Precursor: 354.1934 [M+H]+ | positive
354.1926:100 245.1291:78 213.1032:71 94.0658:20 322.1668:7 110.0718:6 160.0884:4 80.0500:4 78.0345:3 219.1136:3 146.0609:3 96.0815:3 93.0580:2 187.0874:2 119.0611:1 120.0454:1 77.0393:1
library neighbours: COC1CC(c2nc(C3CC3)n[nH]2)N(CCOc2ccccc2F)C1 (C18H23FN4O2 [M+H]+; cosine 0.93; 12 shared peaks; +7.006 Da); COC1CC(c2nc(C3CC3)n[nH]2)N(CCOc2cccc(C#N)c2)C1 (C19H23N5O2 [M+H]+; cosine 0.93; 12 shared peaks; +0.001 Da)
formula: C19H23N5O2
fragments: 322.1668 C18H20N5O+; 245.1291 C14H17N2O2+; 213.1032 C13H13N2O+; 110.0718 C5H8N3+; 94.0658 C6H8N+
neutral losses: CH4O (methanol) to 322.1668
smiles: COC1CC(c2nc(C3CC3)n[nH]2)N(CCOc2ccccc2C#N)C1
instrument: Bruker timsTOF Pro 2
collision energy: stepped 20/40/60 eV
ccs: 182.7
